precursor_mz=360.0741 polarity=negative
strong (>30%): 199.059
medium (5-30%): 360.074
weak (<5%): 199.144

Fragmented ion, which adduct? [M-H]-. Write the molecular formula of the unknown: C18H19NO3S2. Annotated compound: N-(1,1-dioxo-1lambda6-thiolan-3-yl)-2-phenyl-2-(phenylsulfanyl)acetamide. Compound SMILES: O=C(NC1CCS(=O)(=O)C1)C(Sc1ccccc1)c1ccccc1. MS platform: Bruker timsTOF Pro 2. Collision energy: 20 eV. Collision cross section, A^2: 186.6.
